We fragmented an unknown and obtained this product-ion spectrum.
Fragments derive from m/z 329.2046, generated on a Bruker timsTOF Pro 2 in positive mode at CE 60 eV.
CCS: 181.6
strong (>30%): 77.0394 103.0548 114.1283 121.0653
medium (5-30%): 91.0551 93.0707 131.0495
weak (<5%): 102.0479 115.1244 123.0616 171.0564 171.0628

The [M+H]+ assignment implies a neutral mass of 329.2046 - 1.0073 = 328.1973 Da.
Mass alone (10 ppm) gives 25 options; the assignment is C17H26F2N2O2, error +3.3 ppm, RDBE 5.
Subformula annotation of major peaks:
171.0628 C9H9F2O+, loss of C8H18N2O
131.0495 C9H7O+, loss of C8H20F2N2O
121.0653 C8H9O+, loss of C9H18F2N2O
114.1283 C7H16N+, loss of C10H11F2NO2
103.0548 C8H7+, loss of C9H20F2N2O2
Interpreted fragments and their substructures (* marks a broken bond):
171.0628 *C(C)c1cccc(OC(F)F)c1
121.0653 *Oc1cccc(C(*)C)c1
114.1283 *C(CC(C)(C)C)NC
103.0548 *c1cccc(C(*)C)c1
Compound: CNC(CC(C)(C)C)C(=O)NC(C)c1cccc(OC(F)F)c1; Formula: C17H26F2N2O2
